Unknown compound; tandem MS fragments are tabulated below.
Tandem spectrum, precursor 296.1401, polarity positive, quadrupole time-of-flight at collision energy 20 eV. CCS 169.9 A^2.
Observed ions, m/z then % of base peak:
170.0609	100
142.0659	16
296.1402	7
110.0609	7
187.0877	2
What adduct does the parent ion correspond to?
[M+H]+
Neutral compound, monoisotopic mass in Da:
295.1321
Which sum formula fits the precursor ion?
C17H18N3O2+
Which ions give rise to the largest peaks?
170.0609 C11H8NO+, 142.0659 C10H8N+, 110.0609 C6H8NO+
Fragment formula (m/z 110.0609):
C6H8NO+
Name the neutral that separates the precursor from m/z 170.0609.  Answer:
C6H10N2O
From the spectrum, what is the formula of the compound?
C17H17N3O2
What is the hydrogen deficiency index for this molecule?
11
Functional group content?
amide; benzene ring; pyridine
Connectivity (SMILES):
Cc1noc(C)c1CNC(=O)Cc1cccc2cccnc12
Compound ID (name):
N-[(3,5-dimethyl-1,2-oxazol-4-yl)methyl]-2-(quinolin-8-yl)acetamide
